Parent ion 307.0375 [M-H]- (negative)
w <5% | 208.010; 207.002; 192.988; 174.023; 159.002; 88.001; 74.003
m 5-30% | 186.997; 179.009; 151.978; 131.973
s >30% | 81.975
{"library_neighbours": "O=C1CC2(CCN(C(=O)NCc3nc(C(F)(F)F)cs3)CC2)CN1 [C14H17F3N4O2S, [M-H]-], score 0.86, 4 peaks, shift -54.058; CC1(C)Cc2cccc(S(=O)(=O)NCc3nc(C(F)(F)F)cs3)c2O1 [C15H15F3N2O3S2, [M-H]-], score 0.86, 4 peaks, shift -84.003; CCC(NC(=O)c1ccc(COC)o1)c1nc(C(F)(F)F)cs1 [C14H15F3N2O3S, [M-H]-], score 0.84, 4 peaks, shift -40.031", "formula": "C11H11F3N2O3S", "fragments": "151.978 C4HF3NS-, 131.973 C4F2NS-, 81.975 C3NS-", "rdbe": "6", "smiles": "CN(Cc1nc(C(F)(F)F)cs1)C(=O)C1(C(=O)O)CC1", "instrument": "Bruker timsTOF Pro 2", "collision_energy": "60 eV", "ccs": "175.8"}
